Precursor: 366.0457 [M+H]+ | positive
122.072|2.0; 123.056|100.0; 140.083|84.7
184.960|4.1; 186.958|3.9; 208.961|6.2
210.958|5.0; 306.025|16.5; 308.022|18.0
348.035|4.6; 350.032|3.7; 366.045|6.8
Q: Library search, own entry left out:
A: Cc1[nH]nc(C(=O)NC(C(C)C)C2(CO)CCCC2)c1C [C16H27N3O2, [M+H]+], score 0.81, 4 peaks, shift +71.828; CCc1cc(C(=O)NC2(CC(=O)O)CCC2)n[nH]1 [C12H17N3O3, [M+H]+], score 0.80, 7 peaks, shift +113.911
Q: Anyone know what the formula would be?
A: C15H16BrN3O3
Q: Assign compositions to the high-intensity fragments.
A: 306.025 C13H13BrN3O+, 140.083 C6H10N3O+, 123.056 C6H7N2O+
Q: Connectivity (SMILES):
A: Cc1cc(C(=O)NC(CC(=O)O)c2cccc(Br)c2)nn1C
Q: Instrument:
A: Bruker timsTOF Pro 2
Q: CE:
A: 20 eV
Q: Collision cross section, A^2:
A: 178.5
